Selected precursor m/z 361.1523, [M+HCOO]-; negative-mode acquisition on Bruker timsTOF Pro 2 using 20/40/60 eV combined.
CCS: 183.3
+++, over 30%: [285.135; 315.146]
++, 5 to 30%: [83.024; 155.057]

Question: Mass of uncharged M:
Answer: 316.1535
Question: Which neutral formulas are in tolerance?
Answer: C8H22ClFN8O2 (+0.9 ppm), C16H20N4O3 (+1.8 ppm), C12H24F3N2O2P (+4.3 ppm), C9H17FN10O2 (+6.6 ppm); 36 CHNOPSFCl formulas within 10 ppm
Question: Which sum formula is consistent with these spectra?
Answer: C16H20N4O3
Question: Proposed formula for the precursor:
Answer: C17H21N4O5-
Question: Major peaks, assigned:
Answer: 315.146 C16H19N4O3-, 285.135 C15H17N4O2-, 155.057 C5H7N4O2-, 83.024 C3H3N2O-
Question: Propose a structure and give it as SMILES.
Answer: Cc1nonc1CNC(=O)N1CCC(CO)(c2ccccc2)C1
